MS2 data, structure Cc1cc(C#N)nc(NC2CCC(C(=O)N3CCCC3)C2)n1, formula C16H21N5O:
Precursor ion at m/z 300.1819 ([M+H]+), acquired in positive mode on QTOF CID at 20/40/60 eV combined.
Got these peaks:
{"moz": [300.182, 135.067, 229.109, 98.060, 166.123, 201.114, 72.081, 147.067, 108.056, 67.054, 93.045, 118.040, 161.046, 91.029, 159.067, 95.049],
 "rel": [100, 87, 77, 41, 30, 24, 23, 9, 6, 5, 4, 4, 3, 3, 3, 2]}
